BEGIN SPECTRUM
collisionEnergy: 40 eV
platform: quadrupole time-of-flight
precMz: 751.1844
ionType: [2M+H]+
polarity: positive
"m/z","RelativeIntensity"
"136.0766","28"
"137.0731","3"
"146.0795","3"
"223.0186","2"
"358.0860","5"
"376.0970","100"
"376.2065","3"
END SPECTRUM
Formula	C17H17N3O5S
Precursor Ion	C34H35N6O10S2+
Fragments	136.0766 C8H10NO+
Smiles	c1(OC)ccccc1N1CC(C(=O)NCc2nc(C(=O)O)cs2)CC1=O
